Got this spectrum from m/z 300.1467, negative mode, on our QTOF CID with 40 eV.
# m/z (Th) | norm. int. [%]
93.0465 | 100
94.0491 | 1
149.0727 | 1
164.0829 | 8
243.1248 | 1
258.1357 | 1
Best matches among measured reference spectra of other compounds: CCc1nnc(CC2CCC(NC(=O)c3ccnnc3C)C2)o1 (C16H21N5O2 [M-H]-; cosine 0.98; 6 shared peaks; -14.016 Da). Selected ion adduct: [M-H]-. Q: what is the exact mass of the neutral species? 301.1539. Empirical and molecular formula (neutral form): C15H19N5O2. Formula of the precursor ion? C15H18N5O2-. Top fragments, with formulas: 164.0829 C8H10N3O-; 93.0465 C5H5N2-. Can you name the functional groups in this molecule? amide. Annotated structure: Cc1nnc(CC2CCC(NC(=O)c3ccnnc3C)C2)o1.
